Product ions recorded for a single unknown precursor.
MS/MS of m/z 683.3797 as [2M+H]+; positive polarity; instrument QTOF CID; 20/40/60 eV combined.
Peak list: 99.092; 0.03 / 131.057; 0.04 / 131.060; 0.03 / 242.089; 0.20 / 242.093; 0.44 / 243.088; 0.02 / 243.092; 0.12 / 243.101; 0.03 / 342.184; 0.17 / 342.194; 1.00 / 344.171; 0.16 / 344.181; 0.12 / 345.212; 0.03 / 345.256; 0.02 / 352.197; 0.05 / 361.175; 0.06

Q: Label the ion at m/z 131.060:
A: C8H7N2+
Q: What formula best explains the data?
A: C18H23N5O2
Q: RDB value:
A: 10
Q: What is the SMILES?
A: CN1CCN(C(=O)c2ccc(CNC(=O)c3cnn(C)c3)cc2)CC1
Q: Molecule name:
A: 1-methyl-N-{[4-(4-methylpiperazine-1-carbonyl)phenyl]methyl}-1H-pyrazole-4-carboxamide
